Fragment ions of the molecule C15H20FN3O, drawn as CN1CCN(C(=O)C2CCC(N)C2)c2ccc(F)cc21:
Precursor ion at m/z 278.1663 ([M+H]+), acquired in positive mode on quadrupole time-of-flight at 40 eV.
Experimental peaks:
high: 112.0759 152.0745 167.0985
mid: 67.0541 69.0707 84.0822 137.0523 139.0683 151.0671
low: 95.0484
